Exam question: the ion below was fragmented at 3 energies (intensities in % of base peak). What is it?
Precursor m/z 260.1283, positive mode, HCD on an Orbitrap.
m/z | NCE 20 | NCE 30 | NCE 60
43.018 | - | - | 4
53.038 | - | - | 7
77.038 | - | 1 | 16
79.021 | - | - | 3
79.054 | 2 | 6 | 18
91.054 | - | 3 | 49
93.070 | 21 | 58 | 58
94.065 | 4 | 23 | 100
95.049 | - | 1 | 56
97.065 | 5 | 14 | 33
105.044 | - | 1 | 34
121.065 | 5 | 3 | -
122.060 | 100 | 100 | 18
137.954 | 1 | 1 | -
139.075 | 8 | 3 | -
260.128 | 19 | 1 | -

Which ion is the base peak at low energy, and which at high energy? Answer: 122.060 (C7H8NO+) and 94.065 (C6H8N+), respectively.
1. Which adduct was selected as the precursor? [M+H]+
2. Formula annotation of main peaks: 122.060 C7H8NO+, 97.065 C6H9O+, 95.049 C6H7O+, 94.065 C6H8N+, 93.070 C7H9+, 91.054 C7H7+, 79.054 C6H7+, 77.038 C6H5+
3. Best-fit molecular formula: C15H17NO3
4. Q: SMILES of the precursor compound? CC=CC=CC(CC(=O)O)Nc1ccc(C=O)cc1
